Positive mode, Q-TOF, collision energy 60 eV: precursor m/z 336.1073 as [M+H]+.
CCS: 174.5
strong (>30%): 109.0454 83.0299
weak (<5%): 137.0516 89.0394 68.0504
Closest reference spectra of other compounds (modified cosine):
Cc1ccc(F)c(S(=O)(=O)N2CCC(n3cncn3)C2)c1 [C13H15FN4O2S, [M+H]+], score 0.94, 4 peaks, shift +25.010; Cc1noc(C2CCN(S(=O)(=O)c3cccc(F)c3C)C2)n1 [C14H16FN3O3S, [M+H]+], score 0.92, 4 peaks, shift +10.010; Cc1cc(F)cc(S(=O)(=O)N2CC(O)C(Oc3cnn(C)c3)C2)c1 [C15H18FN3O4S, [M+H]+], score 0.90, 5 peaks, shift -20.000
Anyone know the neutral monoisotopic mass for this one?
335.0991
Give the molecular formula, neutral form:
C17H18FNO3S
Groups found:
sulfonamide; benzene ring; pyrrolidine; aryl fluoride
Report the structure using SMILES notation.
Cc1ccc(S(=O)(=O)N2CCC(Oc3ccccc3)C2)cc1F
